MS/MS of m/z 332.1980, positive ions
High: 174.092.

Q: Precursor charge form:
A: [M+H]+
Q: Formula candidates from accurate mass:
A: C16H30NO4P (-1.6 ppm), C17H30ClNO3 (-2.1 ppm), C18H25N3O3 (+3.4 ppm), C16H22FN7 (-4.1 ppm), C13H23F2N7O (-7.5 ppm); 24 CHNOPSFCl formulas within 10 ppm
Q: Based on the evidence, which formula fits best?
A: C18H25N3O3
Q: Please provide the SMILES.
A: COCC1(C(N)=O)CCCN1Cc1ccc2c(c1)CCC(=O)N2C
Q: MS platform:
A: Bruker timsTOF Pro 2
Q: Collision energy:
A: 20 eV
Q: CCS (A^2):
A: 185.0
